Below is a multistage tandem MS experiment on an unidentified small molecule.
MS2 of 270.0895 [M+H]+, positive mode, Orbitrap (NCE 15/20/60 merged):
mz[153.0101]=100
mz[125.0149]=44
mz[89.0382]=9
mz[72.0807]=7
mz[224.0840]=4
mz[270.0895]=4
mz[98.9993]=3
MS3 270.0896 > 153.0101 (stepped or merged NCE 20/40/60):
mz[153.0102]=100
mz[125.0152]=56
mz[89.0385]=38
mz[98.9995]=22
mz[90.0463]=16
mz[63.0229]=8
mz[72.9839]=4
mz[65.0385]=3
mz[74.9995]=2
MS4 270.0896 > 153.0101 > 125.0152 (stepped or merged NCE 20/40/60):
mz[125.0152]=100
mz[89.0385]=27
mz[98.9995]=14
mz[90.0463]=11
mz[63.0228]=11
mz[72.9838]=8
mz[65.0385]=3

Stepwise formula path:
C13H17ClNO3+ -(C5H11NO2)-> C8H6ClO+ -(CO)-> C7H6Cl+
{"formula": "C13H16ClNO3", "smiles": "CCC(C(=O)O)N(C)C(=O)c1ccc(C)cc1Cl"}
